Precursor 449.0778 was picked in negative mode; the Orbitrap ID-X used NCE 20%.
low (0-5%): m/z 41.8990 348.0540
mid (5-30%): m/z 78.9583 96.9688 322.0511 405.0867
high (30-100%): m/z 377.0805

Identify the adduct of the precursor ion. [M-H]-
Formula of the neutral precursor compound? C17H16FN6O6P
Parent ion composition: C17H15FN6O6P-
Interpreted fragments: 405.0867 C16H15FN6O4P-
Name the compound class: Pyridines and derivatives / Phenylpyridines
Name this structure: Tedizolid phosphate
Which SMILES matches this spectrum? Cn1nnc(-c2ccc(-c3ccc(N4CC(COP(=O)(O)O)OC4=O)cc3F)cn2)n1
